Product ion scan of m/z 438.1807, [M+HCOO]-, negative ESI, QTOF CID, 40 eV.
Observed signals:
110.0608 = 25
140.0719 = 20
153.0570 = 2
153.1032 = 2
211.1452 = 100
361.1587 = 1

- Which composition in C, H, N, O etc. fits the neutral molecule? C20H28ClN3O3
- Substructures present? amide, urea, benzene ring, aryl chloride
- Top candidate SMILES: CC(=O)N1CCN(C(=O)NCCc2cccc(Cl)c2)CCC12CCOCC2
